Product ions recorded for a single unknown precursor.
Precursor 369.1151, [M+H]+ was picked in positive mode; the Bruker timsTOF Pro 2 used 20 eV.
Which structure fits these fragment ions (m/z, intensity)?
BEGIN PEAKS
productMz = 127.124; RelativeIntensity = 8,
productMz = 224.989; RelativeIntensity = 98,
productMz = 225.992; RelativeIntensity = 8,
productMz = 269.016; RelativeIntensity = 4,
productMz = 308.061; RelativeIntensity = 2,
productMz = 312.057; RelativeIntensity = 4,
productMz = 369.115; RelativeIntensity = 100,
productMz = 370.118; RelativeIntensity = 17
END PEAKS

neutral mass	368.1074
precursor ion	C16H22ClN4O2S+
formula	C16H21ClN4O2S
rdbe	8
smiles	CC1CN(C(=O)c2cn(C)nc2-c2ccc(Cl)s2)CCN1CCO
name	2-{4-[3-(5-chlorothiophen-2-yl)-1-methyl-1H-pyrazole-4-carbonyl]-2-methylpiperazin-1-yl}ethan-1-ol
